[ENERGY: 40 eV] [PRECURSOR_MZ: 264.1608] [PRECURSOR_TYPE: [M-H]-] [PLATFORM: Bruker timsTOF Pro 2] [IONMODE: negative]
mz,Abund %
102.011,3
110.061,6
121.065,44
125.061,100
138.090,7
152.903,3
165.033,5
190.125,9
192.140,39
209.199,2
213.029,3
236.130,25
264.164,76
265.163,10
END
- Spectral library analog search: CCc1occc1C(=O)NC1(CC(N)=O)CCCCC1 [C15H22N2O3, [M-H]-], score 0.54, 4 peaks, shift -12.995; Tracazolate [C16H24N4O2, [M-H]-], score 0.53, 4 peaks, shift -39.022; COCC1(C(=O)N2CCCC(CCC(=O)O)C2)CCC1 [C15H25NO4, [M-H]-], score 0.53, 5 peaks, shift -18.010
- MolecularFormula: C15H23NO3
- Elemental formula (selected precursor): C15H22NO3-
- Suggested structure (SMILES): C=CCC1(C(=O)NC2CCC(C(=O)O)CC2)CCC1
